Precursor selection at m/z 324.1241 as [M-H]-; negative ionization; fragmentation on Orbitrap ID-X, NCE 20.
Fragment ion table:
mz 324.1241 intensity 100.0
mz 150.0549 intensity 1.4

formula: C19H19NO4
groups: ester, amide, methoxy, benzene ring
smiles: COC(=O)c1ccc(NC(=O)CCc2ccc3c(c2)CCO3)cc1
name: methyl 4-{[3-(2,3-dihydro-1-benzofuran-5-yl)propanoyl]amino}benzoate
